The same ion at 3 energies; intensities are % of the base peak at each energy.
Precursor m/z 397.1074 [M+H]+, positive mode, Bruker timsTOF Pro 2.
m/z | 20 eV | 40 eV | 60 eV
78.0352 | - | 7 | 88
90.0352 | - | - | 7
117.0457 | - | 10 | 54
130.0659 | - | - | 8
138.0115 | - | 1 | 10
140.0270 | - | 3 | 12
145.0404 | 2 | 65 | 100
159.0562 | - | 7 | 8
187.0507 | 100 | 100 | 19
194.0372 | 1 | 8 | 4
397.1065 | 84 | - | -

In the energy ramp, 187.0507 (C10H7N2O2+) starts as the base peak and 145.0404 (C8H5N2O+) ends as it.
FRAGMENTS: 187.0507 C10H7N2O2+; 145.0404 C8H5N2O+; 140.0270 C7H7ClN+; 138.0115 C7H5ClN+; 78.0352 C5H4N+
FORMULA: C20H17ClN4O3
SMILES: Clc1ccc(N2CCC(NC(=O)c3c(-c4ccccn4)noc3C)C2=O)cc1
NAME: N-[1-(4-chlorophenyl)-2-oxopyrrolidin-3-yl]-5-methyl-3-(pyridin-2-yl)-1,2-oxazole-4-carboxamide
